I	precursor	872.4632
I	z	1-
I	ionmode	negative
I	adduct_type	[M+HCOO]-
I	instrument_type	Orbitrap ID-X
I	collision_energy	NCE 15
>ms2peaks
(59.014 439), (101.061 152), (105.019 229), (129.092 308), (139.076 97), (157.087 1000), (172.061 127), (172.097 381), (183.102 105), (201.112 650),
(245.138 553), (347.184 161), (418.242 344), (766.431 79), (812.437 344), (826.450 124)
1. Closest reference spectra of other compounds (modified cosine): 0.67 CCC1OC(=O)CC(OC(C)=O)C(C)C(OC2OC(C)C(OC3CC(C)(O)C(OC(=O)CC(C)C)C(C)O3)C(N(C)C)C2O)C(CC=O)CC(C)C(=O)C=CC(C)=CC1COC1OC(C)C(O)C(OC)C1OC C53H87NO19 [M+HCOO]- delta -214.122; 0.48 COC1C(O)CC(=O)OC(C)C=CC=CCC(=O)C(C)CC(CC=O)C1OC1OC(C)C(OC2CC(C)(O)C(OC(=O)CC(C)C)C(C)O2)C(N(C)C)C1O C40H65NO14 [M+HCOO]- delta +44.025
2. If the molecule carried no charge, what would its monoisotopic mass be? 827.4667
3. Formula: C42H69NO15
4. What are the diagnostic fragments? 59.014 = acetate or sugar cross-ring ion
5. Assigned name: josamycin
6. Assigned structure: COC1C(OC(C)=O)CC(=O)OC(C)CC=CC=CC(O)C(C)CC(CC=O)C1OC1OC(C)C(OC2CC(C)(O)C(OC(=O)CC(C)C)C(C)O2)C(N(C)C)C1O
